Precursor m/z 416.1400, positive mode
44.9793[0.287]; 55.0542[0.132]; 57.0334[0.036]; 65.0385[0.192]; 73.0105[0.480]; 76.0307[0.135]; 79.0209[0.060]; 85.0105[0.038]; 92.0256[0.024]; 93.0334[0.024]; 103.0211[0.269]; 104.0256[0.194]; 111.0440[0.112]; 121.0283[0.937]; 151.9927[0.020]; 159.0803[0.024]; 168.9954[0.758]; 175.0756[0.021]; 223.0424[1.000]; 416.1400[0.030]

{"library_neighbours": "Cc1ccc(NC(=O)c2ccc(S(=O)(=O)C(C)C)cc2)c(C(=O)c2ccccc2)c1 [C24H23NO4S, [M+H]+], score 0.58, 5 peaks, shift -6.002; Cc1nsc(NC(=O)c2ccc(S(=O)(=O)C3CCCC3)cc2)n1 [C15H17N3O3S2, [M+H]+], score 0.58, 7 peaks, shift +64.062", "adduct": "[M+H]+", "formula": "C19H21N5O4S", "fragments": "223.0424 C11H11O3S+, 168.9954 C7H5O3S+, 73.0105 C3H5S+", "smiles": "n1[nH]c(NC(=O)c2ccc(S(=O)(=O)CC3CC3)cc2)c(C#N)c1N1CCOCC1", "instrument": "Orbitrap ID-X, MSn scans merged into one pseudo-MS2", "collision_energy": "stepped or merged NCE 20/30/40/60"}
